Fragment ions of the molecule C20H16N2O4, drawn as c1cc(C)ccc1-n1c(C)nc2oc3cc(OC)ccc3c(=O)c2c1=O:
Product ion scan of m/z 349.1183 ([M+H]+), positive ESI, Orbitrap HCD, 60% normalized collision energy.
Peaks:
- Big peaks (above 30% of base peak): 349.1181	306.0997	132.0802
- Mid-size peaks (5-30%): 334.0953	259.0709	218.0440	201.1128	175.0974	151.0387	139.0056	119.0596	91.0536
